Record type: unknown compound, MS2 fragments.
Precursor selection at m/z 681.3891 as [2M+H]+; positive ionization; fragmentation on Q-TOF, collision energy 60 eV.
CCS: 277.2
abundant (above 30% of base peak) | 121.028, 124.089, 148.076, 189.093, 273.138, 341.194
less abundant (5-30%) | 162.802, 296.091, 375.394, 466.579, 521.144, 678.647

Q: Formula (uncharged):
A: C19H24N4O2
Q: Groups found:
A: amide; benzene ring; prenyl
Q: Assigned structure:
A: CC(C)=CCOc1cccc(C(=O)N2CC(n3nc(C)nc3C)C2)c1
